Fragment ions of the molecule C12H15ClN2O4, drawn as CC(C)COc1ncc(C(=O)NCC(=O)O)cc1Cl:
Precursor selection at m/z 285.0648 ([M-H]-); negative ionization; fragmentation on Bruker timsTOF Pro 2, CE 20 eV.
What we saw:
111.9969:0.03 C5H3ClN-
127.9908:0.28 C5H3ClNO-
131.0254:0.07 C7H3N2O-
140.9985:0.03
148.0284:0.11 C7H4N2O2-
149.0358:0.10 C7H5N2O2-
162.0436:0.49 C8H6N2O2-
167.0014:0.14 C7H4ClN2O-
184.0536:0.99 C9H11ClNO-
205.0985:0.04 C11H13N2O2-
241.0750:0.62 C11H14ClN2O2-
285.0647:1.00 C12H14ClN2O4-
Collision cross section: 176.1
